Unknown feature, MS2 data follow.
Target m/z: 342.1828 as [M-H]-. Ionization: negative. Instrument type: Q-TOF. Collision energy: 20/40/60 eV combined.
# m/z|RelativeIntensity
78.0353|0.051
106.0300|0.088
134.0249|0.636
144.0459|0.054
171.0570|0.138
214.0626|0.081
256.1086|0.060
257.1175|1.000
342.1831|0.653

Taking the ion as [M-H]-, the neutral mass is 342.1828 + 1.0073 = 343.1901 Da.
39 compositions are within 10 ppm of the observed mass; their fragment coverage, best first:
C19H25N3O3 +1.4 ppm, 100%
C13H26N7O2P +4.4 ppm, 90%
C12H22FN9O2 +5.9 ppm, 90%
C14H26ClN7O +3.9 ppm, 61%
Top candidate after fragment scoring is C19H25N3O3 at +1.4 ppm with RDBE 9.
Product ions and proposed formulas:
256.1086 C14H14N3O2-, loss of C5H10O
214.0626 C11H8N3O2-, loss of C8H16O
144.0459 C9H6NO-, loss of C10H18N2O2
134.0249 C7H4NO2-, loss of C12H20N2O
106.0300 C6H4NO-, loss of C13H20N2O2
78.0353 C5H4N-, loss of C14H20N2O3
Pieces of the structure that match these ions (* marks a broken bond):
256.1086 *Oc1ccc(NC(=O)c2cc(C(C)C)nn2C)cc1
214.0626 *Oc1ccc(NC(=O)c2cc(*)nn2C)cc1
134.0249 *Oc1ccc(NC(*)=O)cc1
106.0300 *Nc1ccc(O*)cc1
Thus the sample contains 1-methyl-N-{4-[(oxolan-3-yl)methoxy]phenyl}-3-(propan-2-yl)-1H-pyrazole-5-carboxamide (C19H25N3O3), drawn as CC(C)c1cc(C(=O)Nc2ccc(OCC3CCOC3)cc2)n(C)n1.
